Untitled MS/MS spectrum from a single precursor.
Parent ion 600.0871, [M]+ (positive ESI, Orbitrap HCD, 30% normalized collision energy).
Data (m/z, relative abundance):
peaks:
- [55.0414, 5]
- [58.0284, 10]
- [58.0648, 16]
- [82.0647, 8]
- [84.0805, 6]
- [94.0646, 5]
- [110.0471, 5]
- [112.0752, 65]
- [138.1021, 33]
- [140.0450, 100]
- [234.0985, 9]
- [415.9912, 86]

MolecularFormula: C24H24BrClN9O3+. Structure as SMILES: c1nc(NC(=O)C=CC[N+](C)(C)Cc2c([N+](=O)[O-])ncn2C)cc2c(Nc3ccc(Cl)c(Br)c3)ncnc12. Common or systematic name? Tarloxotinib.
